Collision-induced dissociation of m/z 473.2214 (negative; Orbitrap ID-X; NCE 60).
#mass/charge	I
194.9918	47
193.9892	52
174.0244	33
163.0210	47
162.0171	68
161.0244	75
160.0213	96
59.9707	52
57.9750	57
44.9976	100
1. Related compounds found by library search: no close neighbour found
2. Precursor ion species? [M+Cl]-
3. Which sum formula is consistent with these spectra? C26H34N2O4
4. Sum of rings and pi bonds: 11
5. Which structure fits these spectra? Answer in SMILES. Cc1ccc(C)c(OCC(=O)NC2CCCCC2NC(=O)COc2cc(C)ccc2C)c1
